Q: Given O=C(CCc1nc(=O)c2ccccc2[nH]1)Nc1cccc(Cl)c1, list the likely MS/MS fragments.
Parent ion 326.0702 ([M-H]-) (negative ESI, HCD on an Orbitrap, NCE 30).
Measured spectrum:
>30%: 199.051,126.011
5-30%: 171.056
